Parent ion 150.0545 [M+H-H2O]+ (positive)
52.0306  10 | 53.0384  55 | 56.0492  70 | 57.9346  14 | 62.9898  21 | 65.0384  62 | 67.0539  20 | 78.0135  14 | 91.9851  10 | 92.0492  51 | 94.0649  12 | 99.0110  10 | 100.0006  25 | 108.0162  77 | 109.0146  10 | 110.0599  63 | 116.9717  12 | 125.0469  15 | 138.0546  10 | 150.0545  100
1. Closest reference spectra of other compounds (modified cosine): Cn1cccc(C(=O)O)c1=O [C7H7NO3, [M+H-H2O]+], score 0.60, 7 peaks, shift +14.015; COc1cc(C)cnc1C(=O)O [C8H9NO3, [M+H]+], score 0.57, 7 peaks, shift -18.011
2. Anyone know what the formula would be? C8H9NO3
3. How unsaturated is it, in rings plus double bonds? 5
4. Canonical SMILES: Cc1ccc(C(=O)O)c(=O)n1C
5. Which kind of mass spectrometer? Orbitrap ID-X, MSn scans merged into one pseudo-MS2
6. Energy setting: stepped or merged NCE 20/40/45/60
